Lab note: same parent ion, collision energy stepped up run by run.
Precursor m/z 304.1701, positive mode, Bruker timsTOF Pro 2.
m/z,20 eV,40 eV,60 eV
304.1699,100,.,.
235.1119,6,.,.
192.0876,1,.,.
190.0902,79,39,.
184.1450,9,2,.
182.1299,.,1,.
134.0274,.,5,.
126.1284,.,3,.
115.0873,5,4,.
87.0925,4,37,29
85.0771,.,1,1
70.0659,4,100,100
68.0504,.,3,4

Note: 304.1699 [C13H26N3O3S+] is the top peak at low CE, replaced by 70.0659 [C4H8N+] once the energy is high.
- Precursor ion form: [M+H]+
- MS2 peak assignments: 190.0902 C8H16NO2S+; 87.0925 C4H11N2+; 70.0659 C4H8N+
- Give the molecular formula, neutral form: C13H25N3O3S
- Structure, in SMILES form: C1(C(=O)N2CCNCC2)CCCN1S(=O)(=O)CC(C)C
